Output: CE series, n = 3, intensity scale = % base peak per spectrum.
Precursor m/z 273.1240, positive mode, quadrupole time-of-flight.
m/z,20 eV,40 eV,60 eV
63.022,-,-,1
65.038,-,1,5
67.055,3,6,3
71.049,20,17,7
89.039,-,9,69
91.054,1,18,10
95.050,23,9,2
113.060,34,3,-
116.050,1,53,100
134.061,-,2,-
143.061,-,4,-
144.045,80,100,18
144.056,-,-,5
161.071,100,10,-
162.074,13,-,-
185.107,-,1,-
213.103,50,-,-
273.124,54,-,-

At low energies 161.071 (C9H9N2O+) dominates the spectrum; 116.050 (C8H6N+) does so at high energies.
- State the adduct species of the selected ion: [M+H]+
- Fragmentation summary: 213.103 C13H13N2O+, 161.071 C9H9N2O+, 144.045 C9H6NO+, 116.050 C8H6N+, 113.060 C6H9O2+, 95.050 C6H7O+, 91.054 C7H7+, 89.039 C7H5+
- Give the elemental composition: C15H16N2O3
- Candidate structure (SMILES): N#CCc1ccc(C(=O)NC(CC(=O)O)C2CC2)cc1
- Compound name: 3-{[4-(cyanomethyl)phenyl]formamido}-3-cyclopropylpropanoic acid
